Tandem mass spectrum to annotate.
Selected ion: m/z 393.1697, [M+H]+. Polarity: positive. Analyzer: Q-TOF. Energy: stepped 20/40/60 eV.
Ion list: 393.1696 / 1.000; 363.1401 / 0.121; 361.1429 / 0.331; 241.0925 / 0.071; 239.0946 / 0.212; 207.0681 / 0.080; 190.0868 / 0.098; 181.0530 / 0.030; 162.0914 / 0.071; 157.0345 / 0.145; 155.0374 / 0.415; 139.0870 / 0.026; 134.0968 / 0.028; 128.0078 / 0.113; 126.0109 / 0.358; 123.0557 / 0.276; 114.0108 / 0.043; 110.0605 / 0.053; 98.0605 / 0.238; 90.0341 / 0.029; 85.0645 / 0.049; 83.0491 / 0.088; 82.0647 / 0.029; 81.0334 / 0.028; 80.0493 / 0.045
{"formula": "C19H25ClN4O3", "groups": "methoxy, tertiary amine, pyridine, piperidine, aryl chloride", "smiles": "O(C)C1(c2nc(C3CCOCC3)no2)CCN(Cc2ccncc2Cl)CC1"}
